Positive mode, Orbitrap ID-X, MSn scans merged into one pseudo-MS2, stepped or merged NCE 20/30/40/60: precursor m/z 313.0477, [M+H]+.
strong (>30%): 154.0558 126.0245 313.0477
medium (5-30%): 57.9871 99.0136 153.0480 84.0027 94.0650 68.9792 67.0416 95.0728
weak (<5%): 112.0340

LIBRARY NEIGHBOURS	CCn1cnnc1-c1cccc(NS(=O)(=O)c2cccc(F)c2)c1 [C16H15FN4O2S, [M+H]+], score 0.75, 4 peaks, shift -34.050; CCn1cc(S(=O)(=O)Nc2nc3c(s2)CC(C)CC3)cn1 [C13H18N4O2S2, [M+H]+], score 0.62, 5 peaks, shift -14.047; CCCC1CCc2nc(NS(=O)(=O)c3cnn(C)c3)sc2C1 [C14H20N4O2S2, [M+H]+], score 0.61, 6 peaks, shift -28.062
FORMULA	C13H13FN2O2S2
SMILES	O=S(=O)(Nc1nc2c(s1)CCCC2)c1ccc(F)cc1
NAME	4-fluoro-N-(4,5,6,7-tetrahydro-1,3-benzothiazol-2-yl)benzenesulfonamide
